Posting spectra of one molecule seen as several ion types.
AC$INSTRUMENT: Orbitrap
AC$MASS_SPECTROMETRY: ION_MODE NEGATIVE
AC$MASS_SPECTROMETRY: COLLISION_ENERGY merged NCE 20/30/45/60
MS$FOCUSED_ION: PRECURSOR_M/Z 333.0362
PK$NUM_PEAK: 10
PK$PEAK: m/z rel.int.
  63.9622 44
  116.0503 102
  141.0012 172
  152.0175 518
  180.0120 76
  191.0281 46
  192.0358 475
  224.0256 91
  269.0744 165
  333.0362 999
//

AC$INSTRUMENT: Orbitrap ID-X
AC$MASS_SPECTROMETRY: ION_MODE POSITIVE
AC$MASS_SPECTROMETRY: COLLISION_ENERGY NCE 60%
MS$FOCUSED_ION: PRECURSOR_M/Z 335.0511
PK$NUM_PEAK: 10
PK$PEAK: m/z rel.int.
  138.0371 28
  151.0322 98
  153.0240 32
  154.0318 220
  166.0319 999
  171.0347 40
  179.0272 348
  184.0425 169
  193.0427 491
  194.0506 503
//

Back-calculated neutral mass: 334.0435 from 333.0362 as [M-H]-; 334.0438 from 335.0511 as [M+H]+.
FORMULA	C15H14N2O3S2
FRAGMENTS	from the [M+H]+ precursor, 194.0506 C9H10N2OS+; 193.0427 C9H9N2OS+; 179.0272 C8H7N2OS+; 151.0322 C7H7N2S+
SMILES	Cc1sc2nc(CS(=O)(=O)c3ccccc3)[nH]c(=O)c2c1C
